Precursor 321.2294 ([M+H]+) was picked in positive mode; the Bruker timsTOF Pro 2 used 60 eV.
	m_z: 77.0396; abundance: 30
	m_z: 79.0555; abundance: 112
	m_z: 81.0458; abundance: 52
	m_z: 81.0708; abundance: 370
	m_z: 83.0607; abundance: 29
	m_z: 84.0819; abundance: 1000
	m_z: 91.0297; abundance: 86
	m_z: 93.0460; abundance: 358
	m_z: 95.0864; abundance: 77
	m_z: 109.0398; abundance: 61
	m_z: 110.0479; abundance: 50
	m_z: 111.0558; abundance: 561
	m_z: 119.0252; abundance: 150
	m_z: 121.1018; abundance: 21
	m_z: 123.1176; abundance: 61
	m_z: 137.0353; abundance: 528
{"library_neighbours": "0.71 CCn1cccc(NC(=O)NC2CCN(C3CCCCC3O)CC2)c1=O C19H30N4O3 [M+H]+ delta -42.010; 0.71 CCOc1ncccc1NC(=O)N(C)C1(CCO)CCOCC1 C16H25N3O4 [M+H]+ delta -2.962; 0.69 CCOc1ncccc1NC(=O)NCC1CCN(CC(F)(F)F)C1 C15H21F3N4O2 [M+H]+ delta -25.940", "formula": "C17H28N4O2", "precursor_ion": "C17H29N4O2+", "fragments": "137.0353 C6H5N2O2+; 111.0558 C5H7N2O+; 93.0460 C5H5N2+; 84.0819 C5H10N+; 81.0708 C6H9+", "smiles": "CCOc1ncccc1NC(=O)NC1CC(C)(C)NC(C)(C)C1"}
